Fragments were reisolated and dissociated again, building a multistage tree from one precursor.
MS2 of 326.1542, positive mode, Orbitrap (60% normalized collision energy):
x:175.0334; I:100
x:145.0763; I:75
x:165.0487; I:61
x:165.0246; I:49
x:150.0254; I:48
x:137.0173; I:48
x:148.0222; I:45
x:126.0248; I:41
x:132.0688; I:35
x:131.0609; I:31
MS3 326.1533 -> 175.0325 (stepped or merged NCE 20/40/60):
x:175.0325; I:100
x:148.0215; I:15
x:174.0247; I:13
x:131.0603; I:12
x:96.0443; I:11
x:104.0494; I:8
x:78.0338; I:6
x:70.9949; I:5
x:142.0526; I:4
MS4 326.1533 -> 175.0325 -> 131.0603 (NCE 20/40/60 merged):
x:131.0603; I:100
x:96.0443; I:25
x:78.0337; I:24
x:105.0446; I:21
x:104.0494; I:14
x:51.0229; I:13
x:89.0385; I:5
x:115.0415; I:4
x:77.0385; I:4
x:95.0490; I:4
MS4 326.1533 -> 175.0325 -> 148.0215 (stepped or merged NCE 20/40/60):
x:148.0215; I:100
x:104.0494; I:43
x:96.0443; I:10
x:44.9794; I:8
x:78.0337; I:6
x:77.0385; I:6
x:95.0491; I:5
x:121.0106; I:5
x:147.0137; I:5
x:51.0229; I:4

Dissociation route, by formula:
C15H24N3O3S+ -(C6H17NO3)-> C9H7N2S+ -(CS)-> C8H7N2+
C15H24N3O3S+ -(C6H17NO3)-> C9H7N2S+ -(CHN)-> C8H6NS+
Which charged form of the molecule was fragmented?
[M+H]+
What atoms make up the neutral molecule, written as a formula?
C15H23N3O3S
Compound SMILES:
O=S(=O)(c1cccnc1N1CCC(CO)C1)N1CCCCC1
